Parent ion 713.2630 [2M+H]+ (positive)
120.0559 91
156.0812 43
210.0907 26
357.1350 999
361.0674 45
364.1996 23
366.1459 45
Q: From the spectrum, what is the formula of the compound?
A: C21H16N4O2
Q: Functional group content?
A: lactam, benzene ring, pyridine
Q: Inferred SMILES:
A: c1ccc2ccccc2c1N1CC(c2nc(-c3cccnc3)no2)CC1=O
Q: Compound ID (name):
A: 1-(naphthalen-1-yl)-4-[3-(pyridin-3-yl)-1,2,4-oxadiazol-5-yl]pyrrolidin-2-one
Q: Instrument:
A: Bruker timsTOF Pro 2
Q: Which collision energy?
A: stepped 20/40/60 eV
Q: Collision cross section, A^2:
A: 250.2
